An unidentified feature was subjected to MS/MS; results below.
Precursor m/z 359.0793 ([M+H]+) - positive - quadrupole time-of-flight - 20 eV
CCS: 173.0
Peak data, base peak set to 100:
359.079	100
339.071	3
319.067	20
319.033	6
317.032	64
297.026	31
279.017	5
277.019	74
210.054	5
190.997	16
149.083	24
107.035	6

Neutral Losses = C3H6 (propene) to 317.032
Formula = C14H13F3N4O2S
Smiles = S(=O)(=O)(Nc1nn(C(C)C)cc1C#N)c1ccccc1C(F)(F)F
